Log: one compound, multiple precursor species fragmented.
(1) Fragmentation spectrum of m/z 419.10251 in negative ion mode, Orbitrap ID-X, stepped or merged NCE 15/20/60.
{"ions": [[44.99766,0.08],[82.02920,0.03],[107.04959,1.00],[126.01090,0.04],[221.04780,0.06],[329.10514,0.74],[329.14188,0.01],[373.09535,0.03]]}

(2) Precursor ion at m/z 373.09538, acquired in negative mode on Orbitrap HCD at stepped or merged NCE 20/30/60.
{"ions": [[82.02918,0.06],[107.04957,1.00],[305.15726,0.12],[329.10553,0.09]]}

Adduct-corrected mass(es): 374.1043 from 419.10251 as [M+HCOO]-; 374.1027 from 373.09538 as [M-H]-.
{"formula": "C19H19ClN2O4", "fragments": "from the [M+HCOO]- precursor, 329.10514 C18H18ClN2O2-, 221.04780 C11H10ClN2O-, 107.04959 C7H7O-, 82.02920 C4H4NO-, 44.99766 CHO2-", "smiles": "Cc1ccccc1OCC(=O)NCC1CN(c2cccc(Cl)c2)C(=O)O1"}
